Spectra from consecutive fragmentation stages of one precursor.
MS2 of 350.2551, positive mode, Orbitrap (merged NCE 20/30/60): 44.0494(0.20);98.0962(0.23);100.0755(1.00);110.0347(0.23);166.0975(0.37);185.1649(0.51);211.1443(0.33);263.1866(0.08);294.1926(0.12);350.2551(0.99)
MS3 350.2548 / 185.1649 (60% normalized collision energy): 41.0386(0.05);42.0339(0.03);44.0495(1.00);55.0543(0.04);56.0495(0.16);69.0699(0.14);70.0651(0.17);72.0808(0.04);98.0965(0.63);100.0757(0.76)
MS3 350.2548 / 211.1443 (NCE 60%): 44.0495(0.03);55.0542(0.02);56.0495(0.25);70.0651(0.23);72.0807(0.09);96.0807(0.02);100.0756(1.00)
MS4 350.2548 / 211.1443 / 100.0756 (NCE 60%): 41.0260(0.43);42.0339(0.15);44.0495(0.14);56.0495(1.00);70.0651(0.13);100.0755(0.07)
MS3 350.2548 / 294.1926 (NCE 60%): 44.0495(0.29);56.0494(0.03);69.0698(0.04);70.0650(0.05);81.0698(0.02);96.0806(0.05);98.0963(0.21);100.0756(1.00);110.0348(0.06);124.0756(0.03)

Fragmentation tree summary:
C18H32N5O2+, minus C8H11N3O gives C10H21N2O+
C18H32N5O2+, minus C7H13N3 gives C11H19N2O2+, minus C6H9NO gives C5H10NO+
C18H32N5O2+, minus C4H8 gives C14H24N5O2+
Q: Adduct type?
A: [M+H]+
Q: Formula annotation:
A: C18H31N5O2
Q: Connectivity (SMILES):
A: C(C1CCCN(C(=O)Nc2cnn(C(C)(C)C)c2)C1)N1CCOCC1
